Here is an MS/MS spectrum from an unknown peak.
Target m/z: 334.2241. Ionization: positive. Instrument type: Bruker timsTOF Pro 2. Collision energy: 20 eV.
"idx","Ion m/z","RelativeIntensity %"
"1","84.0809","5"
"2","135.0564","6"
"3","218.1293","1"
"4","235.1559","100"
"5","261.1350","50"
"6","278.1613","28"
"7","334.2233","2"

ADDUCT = [M+H]+
FORMULA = C17H27N5O2
SMILES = c1ncc(C(=O)NC2CCN(C(=O)NC(C)(C)C)CC2)c(CC)n1
